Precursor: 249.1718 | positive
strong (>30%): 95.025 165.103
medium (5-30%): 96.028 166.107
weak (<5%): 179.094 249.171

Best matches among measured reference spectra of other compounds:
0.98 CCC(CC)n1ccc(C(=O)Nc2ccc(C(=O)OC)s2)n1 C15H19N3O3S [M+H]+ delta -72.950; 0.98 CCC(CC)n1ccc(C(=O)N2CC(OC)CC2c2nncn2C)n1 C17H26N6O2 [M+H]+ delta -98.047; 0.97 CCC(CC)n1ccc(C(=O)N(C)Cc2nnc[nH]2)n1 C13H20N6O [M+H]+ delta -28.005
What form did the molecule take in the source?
[M+H]+
Neutral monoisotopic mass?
248.1637
Formula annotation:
C13H20N4O
Functional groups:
amide; nitrile; pyrazole
Compound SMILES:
CCC(CC)n1ccc(C(=O)N(C)CCC#N)n1
Compound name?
N-(2-cyanoethyl)-N-methyl-1-(pentan-3-yl)-1H-pyrazole-3-carboxamide
Instrument:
Bruker timsTOF Pro 2
CE:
stepped 20/40/60 eV
CCS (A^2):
158.1
